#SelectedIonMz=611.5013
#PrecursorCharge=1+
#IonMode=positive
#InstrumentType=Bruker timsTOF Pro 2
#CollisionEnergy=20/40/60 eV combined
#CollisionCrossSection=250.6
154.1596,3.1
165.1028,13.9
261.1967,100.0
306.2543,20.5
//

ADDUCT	[2M+H]+
FORMULA	C18H31N3O
FRAGMENTS	306.2543 C18H32N3O+; 261.1967 C16H25N2O+; 165.1028 C9H13N2O+; 154.1596 C10H20N+
SMILES	CCCN(CC1CCCCC1)C(=O)c1ccc(CN(C)C)[nH]1
